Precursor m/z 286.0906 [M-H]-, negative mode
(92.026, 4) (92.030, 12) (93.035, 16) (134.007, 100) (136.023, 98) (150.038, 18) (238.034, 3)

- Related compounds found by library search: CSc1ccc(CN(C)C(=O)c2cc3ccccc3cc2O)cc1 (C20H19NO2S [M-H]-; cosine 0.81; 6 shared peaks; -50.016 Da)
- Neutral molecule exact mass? 287.0980
- From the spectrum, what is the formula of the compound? C16H17NO2S
- Name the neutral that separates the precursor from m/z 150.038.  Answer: C8H8O2
- Canonical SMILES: CSc1ccc(CN(C)C(=O)c2ccccc2O)cc1
- Instrument: Bruker timsTOF Pro 2
- Collision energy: 60 eV
- Collision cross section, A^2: 172.4
